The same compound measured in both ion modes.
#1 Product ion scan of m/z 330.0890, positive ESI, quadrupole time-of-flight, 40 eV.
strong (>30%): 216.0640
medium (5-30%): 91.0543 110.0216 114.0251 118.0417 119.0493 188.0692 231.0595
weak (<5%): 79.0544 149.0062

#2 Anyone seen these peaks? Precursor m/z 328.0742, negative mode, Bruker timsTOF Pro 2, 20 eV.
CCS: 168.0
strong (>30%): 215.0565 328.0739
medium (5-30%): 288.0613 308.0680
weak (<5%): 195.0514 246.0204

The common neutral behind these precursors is 329.0817 from 330.0890 as [M+H]+, 329.0815 from 328.0742 as [M-H]-.
Question: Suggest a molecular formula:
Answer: C14H14F3N3OS
Question: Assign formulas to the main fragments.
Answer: from the [M+H]+ precursor, 216.0640 C10H9F3NO+; 188.0692 C9H9F3N+; 119.0493 C8H7O+; 110.0216 C3H3F3N+; 91.0543 C7H7+
Question: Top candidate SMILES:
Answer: O=C(NCC(F)(F)F)c1cccc(CSc2nccn2C)c1
